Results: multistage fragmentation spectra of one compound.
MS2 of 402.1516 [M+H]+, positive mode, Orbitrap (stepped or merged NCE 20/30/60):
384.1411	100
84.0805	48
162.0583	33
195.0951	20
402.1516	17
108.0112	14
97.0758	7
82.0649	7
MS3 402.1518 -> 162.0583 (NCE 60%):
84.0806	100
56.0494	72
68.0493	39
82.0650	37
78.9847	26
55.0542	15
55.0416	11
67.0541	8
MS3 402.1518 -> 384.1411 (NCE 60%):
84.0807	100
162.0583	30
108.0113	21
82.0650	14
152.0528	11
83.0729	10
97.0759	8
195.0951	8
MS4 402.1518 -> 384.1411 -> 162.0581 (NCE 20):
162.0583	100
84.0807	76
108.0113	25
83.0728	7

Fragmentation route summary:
C17H28N3O4S2+ -(C11H16N2O2S)-> C6H12NO2S+
C17H28N3O4S2+ -(H2O)-> C17H26N3O3S2+ -(C11H14N2OS)-> C6H12NO2S+
Q: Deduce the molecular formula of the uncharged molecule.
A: C17H27N3O4S2
Q: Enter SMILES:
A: CS(=O)(=O)N1CCC(C(=O)N2CCN(CC(O)c3cccs3)CC2)CC1
